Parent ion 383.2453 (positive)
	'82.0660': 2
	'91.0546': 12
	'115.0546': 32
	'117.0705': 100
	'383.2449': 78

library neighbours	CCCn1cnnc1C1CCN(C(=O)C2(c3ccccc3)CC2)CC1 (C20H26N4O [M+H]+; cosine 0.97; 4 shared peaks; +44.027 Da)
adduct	[M+H]+
candidate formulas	C19H31FN4O3 (0.0 ppm), C22H30N4O2 (+3.0 ppm), C12H28F2N10O2 (+4.0 ppm), C17H31ClN8 (+5.2 ppm); 40 CHNOPSFCl formulas within 10 ppm
formula	C22H30N4O2
diagnostic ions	91.0546 = benzyl/tropylium
smiles	CC(=O)N1CCC2C(C1)NC(=O)N2C1CCN(CC=Cc2ccccc2)CC1
name	5-acetyl-1-[1-(3-phenylprop-2-en-1-yl)piperidin-4-yl]-octahydro-1H-imidazo[4,5-c]pyridin-2-one
instrument	Bruker timsTOF Pro 2
collision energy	stepped 20/40/60 eV
ccs	192.6
